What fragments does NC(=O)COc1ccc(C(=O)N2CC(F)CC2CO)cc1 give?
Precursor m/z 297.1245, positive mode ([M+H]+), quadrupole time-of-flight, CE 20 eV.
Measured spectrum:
102.0719 81
121.0291 74
178.0505 999
297.1252 56
